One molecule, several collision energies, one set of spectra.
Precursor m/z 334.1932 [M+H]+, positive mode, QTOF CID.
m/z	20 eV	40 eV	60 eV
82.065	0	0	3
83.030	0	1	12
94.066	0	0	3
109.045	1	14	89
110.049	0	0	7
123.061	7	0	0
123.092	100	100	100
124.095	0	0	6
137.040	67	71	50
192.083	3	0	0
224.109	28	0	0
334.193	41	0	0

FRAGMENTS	224.109 C12H15FNO2+; 137.040 C8H6FO+; 109.045 C7H6F+
FORMULA	C18H24FN3O2
SMILES	COCCN(Cc1c(C)nn(C)c1C)C(=O)c1ccc(C)c(F)c1
NAME	3-fluoro-N-(2-methoxyethyl)-4-methyl-N-[(1,3,5-trimethyl-1H-pyrazol-4-yl)methyl]benzamide
